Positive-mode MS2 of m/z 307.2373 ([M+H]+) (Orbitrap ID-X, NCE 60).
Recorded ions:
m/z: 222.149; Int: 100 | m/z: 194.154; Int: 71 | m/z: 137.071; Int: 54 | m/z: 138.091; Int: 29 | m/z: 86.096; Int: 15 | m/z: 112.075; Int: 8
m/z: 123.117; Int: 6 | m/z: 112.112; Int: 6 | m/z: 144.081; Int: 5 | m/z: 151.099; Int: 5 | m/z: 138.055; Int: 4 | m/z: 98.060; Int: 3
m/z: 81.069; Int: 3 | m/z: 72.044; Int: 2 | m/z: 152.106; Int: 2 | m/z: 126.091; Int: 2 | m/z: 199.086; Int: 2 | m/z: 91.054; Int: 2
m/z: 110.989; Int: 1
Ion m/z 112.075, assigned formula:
C6H10NO+
Detected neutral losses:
C5H11N (piperidine) to 222.149
State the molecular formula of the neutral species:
C18H30N2O2
Output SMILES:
CC12CCC(C(=O)NCCN3CCCCC3)(CC1=O)C2(C)C
